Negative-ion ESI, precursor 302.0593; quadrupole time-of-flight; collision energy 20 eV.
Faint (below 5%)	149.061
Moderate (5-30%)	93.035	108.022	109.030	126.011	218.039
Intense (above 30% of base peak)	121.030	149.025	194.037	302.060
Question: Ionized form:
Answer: [M-H]-
Question: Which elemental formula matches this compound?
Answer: C16H14ClNO3
Question: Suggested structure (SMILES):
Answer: CC1Oc2ccccc2OC1C(=O)Nc1cccc(Cl)c1
